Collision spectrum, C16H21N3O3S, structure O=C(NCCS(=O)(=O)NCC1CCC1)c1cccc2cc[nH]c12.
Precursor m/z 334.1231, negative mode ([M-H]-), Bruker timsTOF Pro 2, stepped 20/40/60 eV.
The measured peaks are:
BEGIN PEAKS
159.0566 | 100 C9H7N2O-
141.0461 | 32 C9H5N2-
334.1237 | 31 C16H20N3O3S-
174.0597 | 13 C7H12NO2S-
93.0023 | 11 C2H5O2S-
148.0440 | 11 C5H10NO2S-
116.0510 | 7 C8H6N-
END PEAKS
CCS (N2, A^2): 170.7
